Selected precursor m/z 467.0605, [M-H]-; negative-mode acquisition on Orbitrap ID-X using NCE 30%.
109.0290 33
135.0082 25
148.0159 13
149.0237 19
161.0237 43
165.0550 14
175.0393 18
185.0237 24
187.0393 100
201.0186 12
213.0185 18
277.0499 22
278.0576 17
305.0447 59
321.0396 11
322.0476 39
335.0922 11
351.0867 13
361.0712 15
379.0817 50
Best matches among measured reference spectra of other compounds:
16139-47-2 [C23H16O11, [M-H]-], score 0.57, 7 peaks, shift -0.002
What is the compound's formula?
C23H16O11
Peak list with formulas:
379.0817 C21H15O7-, 213.0185 C12H5O4-, 187.0393 C11H7O3-, 185.0237 C11H5O3-, 161.0237 C9H5O3-
Best-matching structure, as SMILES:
O=C(O)c1cc(=O)c2c(OCC(O)COc3cccc4oc(C(=O)O)cc(=O)c34)cccc2o1
Identified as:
cromolyn
